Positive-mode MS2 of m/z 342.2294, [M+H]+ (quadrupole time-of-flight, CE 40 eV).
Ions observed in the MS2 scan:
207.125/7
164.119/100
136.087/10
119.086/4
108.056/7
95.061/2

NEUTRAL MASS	341.2216
FORMULA	C19H27N5O
PRECURSOR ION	C19H28N5O+
GROUPS	urea, benzene ring, piperidine, pyrazole
SMILES	C1C(NC(=O)NCCc2cccc(C)c2)CCCN1c1cnn(C)c1
